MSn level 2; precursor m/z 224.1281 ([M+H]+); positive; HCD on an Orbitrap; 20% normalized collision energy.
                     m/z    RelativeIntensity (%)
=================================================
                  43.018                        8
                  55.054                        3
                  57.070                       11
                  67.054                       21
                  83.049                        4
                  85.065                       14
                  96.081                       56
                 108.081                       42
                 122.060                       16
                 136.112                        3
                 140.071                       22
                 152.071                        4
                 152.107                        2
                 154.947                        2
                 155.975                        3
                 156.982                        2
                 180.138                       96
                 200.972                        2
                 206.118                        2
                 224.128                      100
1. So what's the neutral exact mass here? 223.1208
2. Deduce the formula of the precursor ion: C12H18NO3+
3. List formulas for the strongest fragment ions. 180.138 C11H18NO+, 108.081 C7H10N+, 96.081 C6H10N+
4. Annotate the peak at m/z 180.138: C11H18NO+
5. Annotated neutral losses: CO2 (carbon dioxide) to 180.138
6. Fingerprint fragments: 57.070 = butyl cation
7. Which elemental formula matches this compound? C12H17NO3
8. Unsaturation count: 5
9. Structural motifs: carboxylic acid
10. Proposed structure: Cc1cc(C(=O)O)c(C)n1C1CCOCC1
